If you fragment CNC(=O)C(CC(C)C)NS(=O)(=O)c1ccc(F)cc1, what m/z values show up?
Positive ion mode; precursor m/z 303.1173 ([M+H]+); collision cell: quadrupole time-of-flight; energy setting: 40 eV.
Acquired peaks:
strong (over 30%): [95.0298,158.9919]
medium (5 to 30%): [75.0234,86.0968,123.0363,142.9970]
weak (up to 5%): [115.0020,160.9878,188.0178]
Collision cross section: 165.2
